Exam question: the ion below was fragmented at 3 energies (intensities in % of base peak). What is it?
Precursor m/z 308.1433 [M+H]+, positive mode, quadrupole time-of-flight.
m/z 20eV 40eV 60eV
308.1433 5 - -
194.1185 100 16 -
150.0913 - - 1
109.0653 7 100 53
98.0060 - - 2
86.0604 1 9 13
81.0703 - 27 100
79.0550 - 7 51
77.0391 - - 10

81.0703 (C6H9+) becomes the base peak at high energy, while 194.1185 (C11H16NO2+) holds that role at low energy.
- Major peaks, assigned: 194.1185 C11H16NO2+; 109.0653 C7H9O+; 86.0604 C4H8NO+; 81.0703 C6H9+; 79.0550 C6H7+
- Empirical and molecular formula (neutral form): C15H21N3O2S
- Please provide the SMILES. O=C(NCc1nccs1)C1CCCCC1N1CCCC1=O
